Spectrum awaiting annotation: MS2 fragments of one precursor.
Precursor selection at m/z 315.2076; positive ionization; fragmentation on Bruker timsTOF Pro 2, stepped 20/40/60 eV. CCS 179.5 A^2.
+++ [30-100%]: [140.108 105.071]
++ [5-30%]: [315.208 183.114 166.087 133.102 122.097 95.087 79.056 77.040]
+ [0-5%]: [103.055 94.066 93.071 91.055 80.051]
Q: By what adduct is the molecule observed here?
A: [M+H]+
Q: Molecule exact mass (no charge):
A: 314.1994
Q: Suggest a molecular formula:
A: C19H26N2O2
Q: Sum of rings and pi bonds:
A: 8
Q: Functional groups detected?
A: urea; benzene ring; pyrrolidine
Q: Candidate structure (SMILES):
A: C12CCC(O1)C1CN(C(=O)NC(CC)c3ccc(C)cc3)CC21
